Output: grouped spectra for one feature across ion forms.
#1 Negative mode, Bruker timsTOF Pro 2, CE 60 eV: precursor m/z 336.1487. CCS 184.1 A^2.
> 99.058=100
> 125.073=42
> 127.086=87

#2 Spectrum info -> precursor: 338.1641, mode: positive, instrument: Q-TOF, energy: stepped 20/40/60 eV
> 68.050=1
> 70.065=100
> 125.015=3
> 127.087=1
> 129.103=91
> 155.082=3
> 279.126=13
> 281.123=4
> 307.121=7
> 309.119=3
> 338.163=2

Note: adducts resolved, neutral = 337.1560 from 336.1487 as [M-H]-; 337.1568 from 338.1641 as [M+H]+.
Elemental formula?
C17H24ClN3O2
Note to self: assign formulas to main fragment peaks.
from the [M-H]- precursor, 127.086 C6H11N2O-, 125.073 C6H9N2O-, 99.058 C4H7N2O-
Putative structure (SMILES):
CNC(=O)C1CCCN1C(=O)NCC(C)(C)c1cccc(Cl)c1
